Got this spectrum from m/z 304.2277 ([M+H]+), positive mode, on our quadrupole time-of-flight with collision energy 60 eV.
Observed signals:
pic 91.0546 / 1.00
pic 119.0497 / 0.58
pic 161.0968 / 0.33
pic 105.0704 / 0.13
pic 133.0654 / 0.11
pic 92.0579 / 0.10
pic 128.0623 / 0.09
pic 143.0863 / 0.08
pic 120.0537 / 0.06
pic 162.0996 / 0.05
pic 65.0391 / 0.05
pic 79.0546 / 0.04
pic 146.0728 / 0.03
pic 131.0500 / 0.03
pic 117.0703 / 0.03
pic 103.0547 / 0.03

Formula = C19H29NO2
Smiles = CC(C)C(O)C1(CNCc2ccc3c(c2)CC(C)(C)O3)CC1
